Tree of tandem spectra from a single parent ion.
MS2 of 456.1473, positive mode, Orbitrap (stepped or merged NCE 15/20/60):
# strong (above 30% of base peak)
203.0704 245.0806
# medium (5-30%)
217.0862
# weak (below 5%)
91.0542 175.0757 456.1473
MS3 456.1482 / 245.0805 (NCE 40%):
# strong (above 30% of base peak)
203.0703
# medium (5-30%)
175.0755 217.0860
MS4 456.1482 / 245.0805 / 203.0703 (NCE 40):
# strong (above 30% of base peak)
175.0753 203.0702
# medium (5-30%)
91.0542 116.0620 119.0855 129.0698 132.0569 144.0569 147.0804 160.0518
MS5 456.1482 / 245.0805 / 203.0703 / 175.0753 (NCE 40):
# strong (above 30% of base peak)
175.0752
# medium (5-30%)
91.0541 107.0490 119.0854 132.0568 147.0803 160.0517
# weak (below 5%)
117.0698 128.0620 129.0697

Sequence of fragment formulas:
C24H26NO6S+, minus C10H13NO2S gives C14H13O4+, minus C2H2O gives C12H11O3+, minus CO gives C11H11O2+
{"adduct": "[M+H]+", "formula": "C24H25NO6S", "smiles": "Cc1c(CCC(=O)NC(CSCc2ccccc2)C(=O)O)c(=O)oc2c(C)c(O)ccc12", "name": "EiM07-29140"}
